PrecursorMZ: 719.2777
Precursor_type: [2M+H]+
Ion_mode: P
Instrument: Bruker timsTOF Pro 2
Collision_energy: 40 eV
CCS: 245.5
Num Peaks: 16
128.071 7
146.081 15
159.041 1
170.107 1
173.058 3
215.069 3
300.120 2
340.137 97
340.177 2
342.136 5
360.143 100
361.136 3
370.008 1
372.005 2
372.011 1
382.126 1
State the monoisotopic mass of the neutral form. 359.1344. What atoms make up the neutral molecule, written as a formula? C17H20F3NO4. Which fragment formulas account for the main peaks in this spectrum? 146.081 C6H12NO3+, 128.071 C6H10NO2+. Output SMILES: CC(CC(=O)N1CCOC(CC(=O)O)C1)c1ccccc1C(F)(F)F. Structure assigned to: 2-(4-{3-[2-(trifluoromethyl)phenyl]butanoyl}morpholin-2-yl)acetic acid.
